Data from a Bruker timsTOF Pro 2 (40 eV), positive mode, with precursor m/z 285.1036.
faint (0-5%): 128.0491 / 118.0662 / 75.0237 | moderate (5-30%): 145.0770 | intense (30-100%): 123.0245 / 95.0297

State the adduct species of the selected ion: [M+H]+. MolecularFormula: C16H13FN2O2. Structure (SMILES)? O=C1NCCN(C(=O)c2ccc(F)cc2)c2ccccc21. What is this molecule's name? 1-(4-fluorobenzoyl)-2,3,4,5-tetrahydro-1H-1,4-benzodiazepin-5-one.
